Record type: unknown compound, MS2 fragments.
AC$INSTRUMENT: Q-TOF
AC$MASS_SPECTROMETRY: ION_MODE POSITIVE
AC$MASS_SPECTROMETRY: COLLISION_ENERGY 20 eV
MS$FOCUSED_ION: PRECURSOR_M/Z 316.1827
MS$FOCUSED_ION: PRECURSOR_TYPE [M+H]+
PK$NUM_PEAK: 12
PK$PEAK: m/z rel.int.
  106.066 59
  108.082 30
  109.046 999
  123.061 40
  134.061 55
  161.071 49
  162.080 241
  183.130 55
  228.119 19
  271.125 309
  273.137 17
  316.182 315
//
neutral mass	315.1747
precursor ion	C18H23FN3O+
formula	C18H22FN3O
rdbe	9
smiles	N(Cc1ccc(CN(C)C)c(F)c1)C(=O)c1[nH]ccc1C1CC1
